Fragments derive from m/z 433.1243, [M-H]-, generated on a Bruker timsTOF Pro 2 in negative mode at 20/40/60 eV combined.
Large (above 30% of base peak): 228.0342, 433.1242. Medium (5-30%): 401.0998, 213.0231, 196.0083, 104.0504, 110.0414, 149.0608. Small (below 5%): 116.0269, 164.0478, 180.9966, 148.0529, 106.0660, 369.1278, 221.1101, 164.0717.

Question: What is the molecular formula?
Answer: C21H23FN2O5S
Question: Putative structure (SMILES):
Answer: N1(S(=O)(=O)c2ccc(CC(=O)OC)cc2)CCC(C(=O)Nc2ccc(F)cc2)CC1
